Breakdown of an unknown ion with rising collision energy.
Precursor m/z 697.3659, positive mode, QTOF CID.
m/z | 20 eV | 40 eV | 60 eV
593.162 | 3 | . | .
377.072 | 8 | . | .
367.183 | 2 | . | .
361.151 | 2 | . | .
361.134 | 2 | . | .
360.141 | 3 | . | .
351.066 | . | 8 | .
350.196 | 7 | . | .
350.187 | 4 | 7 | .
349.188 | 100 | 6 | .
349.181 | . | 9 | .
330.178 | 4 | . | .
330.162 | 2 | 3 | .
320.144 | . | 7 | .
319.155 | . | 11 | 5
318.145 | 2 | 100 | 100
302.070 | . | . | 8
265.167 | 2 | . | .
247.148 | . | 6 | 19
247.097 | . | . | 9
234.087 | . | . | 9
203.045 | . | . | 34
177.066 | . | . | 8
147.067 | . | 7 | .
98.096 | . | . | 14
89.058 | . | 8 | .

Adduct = [2M+H]+
Fragments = 318.145 C16H20N3O4+, 203.045 C10H7N2O3+, 98.096 C6H12N+
Formula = C17H24N4O4
Smiles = c1c(NCC(=O)NC(=O)NC)cccc1C(=O)N1CCCC(CO)C1
Name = 1-[2-({3-[3-(hydroxymethyl)piperidine-1-carbonyl]phenyl}amino)acetyl]-3-methylurea
